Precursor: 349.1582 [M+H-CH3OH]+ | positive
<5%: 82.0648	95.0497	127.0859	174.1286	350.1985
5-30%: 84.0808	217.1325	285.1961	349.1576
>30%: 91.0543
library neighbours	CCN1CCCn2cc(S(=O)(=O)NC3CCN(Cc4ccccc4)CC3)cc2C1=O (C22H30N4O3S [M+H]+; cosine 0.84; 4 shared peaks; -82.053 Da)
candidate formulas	C19H28N2O4S (+0.4 ppm), C11H24N8O7 (+0.9 ppm), C16H26F6O3 (-3.9 ppm), C13H28ClF3N4O3 (-8.1 ppm); 80 CHNOPSFCl formulas within 10 ppm
formula	C19H28N2O4S
smiles	COC1(CC(=O)NC2CCN(S(=O)(=O)Cc3ccccc3)CC2)CCC1
instrument	Bruker timsTOF Pro 2
collision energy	20/40/60 eV combined
ccs	180.2
